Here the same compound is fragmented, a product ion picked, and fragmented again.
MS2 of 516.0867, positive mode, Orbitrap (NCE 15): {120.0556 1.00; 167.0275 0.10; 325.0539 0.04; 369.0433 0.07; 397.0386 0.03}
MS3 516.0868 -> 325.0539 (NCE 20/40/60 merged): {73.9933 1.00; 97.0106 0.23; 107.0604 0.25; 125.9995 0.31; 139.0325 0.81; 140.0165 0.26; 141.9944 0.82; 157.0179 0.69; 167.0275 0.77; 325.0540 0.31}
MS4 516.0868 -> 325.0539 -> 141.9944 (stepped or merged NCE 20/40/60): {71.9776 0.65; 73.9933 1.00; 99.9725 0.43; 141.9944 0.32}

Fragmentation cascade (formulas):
C19H18N9O5S2+ -(C8H5N3O3)-> C11H13N6O2S2+ -(C8H11N2OS)-> C3H2N4OS+
{"adduct": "[M]+", "formula": "C19H18N9O5S2+", "class": "Lactams / Beta lactams", "smiles": "CON=C(C(=O)NC1C(=O)N2C(C(=O)O)=C(C[n+]3ccn4ncccc43)CSC12)c1nsc(N)n1", "name": "Cefozopran"}
